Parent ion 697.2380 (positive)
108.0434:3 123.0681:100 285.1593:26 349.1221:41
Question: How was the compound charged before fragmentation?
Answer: [2M+H]+
Question: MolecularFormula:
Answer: C17H20N2O4S
Question: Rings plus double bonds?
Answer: 9
Question: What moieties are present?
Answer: amide, methoxy, aniline nitrogen, sulfonamide, benzene ring
Question: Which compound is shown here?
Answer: N-{4-[(4-methoxyphenyl)sulfamoyl]-3,5-dimethylphenyl}acetamide
Question: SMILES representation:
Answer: COc1ccc(NS(=O)(=O)c2c(C)cc(NC(C)=O)cc2C)cc1
Question: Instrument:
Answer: Bruker timsTOF Pro 2
Question: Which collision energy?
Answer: 20 eV
Question: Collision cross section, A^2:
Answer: 256.4
